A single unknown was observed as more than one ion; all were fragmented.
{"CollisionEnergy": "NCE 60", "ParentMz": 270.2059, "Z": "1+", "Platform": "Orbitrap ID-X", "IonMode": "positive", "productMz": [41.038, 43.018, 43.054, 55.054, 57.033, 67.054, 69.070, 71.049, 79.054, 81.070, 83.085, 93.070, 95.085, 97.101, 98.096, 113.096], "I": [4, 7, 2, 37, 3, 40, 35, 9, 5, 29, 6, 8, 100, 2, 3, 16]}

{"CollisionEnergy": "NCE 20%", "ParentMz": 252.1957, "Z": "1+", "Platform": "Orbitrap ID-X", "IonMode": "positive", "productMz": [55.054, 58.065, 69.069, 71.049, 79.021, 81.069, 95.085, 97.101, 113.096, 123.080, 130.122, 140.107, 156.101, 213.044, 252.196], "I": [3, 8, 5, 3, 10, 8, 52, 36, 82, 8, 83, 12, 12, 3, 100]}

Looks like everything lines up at 269.1986 from 270.2059 as [M+H]+; 269.1990 from 252.1957 as [M+H-H2O]+ neutral.
{"formula": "C15H27NO3", "fragments": "from the [M+H]+ precursor, 95.085 C7H11+; 81.070 C6H9+; 69.070 C5H9+; 67.054 C5H7+; 55.054 C4H7+", "smiles": "C1CC(C(C)NC(=O)CC2(O)CCCCC2)CCO1"}
